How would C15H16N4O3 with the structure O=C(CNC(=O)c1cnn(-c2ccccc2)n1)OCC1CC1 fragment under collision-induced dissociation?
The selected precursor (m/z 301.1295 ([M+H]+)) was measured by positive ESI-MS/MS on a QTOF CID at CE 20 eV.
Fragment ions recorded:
# mass/charge|Abund [%]|label
172.051|100|C9H6N3O+
201.077|80|C10H9N4O+
229.072|10|C11H9N4O2+
247.083|13|C11H11N4O3+
